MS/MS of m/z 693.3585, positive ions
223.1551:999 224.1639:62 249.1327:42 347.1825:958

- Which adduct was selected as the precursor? [2M+H]+
- What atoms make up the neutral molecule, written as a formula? C16H22N6O3
- Proposed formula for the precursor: C32H45N12O6+
- Assigned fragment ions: 347.1825 C16H23N6O3+; 223.1551 C11H19N4O+
- In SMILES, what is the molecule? C1(OC)CC(CNC(=O)c2cnn(C)c2OC)N(c2ccncn2)C1
- Which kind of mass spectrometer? Bruker timsTOF Pro 2
- Energy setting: 40 eV
- CCS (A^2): 236.2
